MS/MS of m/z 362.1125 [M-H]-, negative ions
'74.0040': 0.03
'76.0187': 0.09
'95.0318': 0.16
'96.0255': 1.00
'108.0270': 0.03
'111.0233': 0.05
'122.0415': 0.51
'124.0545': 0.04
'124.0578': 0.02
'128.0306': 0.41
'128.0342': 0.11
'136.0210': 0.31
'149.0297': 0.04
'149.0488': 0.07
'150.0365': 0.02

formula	C18H16F3N3O2
precursor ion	C18H15F3N3O2-
fragments	128.0306 C6H4F2N-, 122.0415 C7H5FN-, 96.0255 C5H3FN-
smiles	O=C(CCc1cncc(F)c1)NC1CC(=O)N(c2c(F)cccc2F)C1
instrument	Bruker timsTOF Pro 2
collision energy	60 eV
ccs	186.4
